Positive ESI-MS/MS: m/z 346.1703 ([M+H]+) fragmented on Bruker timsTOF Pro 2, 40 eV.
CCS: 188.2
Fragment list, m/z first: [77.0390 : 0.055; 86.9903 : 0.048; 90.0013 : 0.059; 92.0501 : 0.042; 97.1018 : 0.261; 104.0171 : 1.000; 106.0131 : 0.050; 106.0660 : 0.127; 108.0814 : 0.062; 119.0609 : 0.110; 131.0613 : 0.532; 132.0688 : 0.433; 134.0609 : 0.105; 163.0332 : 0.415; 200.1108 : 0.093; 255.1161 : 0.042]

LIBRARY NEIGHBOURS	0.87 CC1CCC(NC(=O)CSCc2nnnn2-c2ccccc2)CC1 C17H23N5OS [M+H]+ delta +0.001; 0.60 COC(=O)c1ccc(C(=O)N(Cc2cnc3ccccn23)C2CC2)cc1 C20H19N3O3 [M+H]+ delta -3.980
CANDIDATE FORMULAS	C12H26F2N3O4P (+0.4 ppm), C17H23N5OS (+2.0 ppm), C11H23ClF3N7 (-7.3 ppm); 45 CHNOPSFCl formulas within 10 ppm
FORMULA	C17H23N5OS
FRAGMENTS	200.1108 C10H18NOS+, 108.0814 C7H10N+, 106.0660 C7H8N+, 104.0171 C3H6NOS+, 97.1018 C7H13+
SMILES	CC1CCCCC1NC(=O)CSCc1nnnn1-c1ccccc1
NAME	N-(2-methylcyclohexyl)-2-{[(1-phenyl-1H-1,2,3,4-tetrazol-5-yl)methyl]sulfanyl}acetamide
